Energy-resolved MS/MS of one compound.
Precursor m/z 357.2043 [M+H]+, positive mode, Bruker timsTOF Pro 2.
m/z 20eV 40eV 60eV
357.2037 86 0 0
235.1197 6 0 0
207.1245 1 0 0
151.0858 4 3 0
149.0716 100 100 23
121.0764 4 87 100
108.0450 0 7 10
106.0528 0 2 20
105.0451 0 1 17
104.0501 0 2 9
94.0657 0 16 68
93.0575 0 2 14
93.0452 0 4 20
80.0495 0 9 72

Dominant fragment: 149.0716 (C8H9N2O+) at low energy, 121.0764 (C7H9N2+) at high energy.
Molecular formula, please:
C18H24N6O2
SMILES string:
CN(C)c1nc(O)cc(C2CCN(C(=O)c3cn(C)nc3C3CC3)C2)n1
